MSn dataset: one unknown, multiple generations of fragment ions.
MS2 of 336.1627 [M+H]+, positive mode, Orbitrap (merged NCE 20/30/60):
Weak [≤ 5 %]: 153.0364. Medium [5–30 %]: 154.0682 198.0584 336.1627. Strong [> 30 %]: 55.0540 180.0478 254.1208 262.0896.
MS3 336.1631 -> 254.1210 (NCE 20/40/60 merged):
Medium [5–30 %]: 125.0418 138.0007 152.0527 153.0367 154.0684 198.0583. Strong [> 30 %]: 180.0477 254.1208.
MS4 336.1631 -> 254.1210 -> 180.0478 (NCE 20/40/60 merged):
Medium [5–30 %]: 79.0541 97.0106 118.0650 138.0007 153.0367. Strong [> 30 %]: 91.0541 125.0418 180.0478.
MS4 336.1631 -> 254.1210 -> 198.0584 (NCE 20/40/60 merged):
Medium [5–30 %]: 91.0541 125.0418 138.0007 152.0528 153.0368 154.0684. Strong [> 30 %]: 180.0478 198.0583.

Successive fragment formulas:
C18H26NO3S+ -(C5H6O)-> C13H20NO2S+ -(C4H10O)-> C9H10NOS+
C18H26NO3S+ -(C5H6O)-> C13H20NO2S+ -(C4H8)-> C9H12NO2S+
{"formula": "C18H25NO3S", "smiles": "CCCCOC(=O)c1c(NC(=O)C2CCC2)sc2c1CCCC2", "name": "butyl 2-[(cyclobutylcarbonyl)amino]-4,5,6,7-tetrahydro-1-benzothiophene-3-carboxylate"}
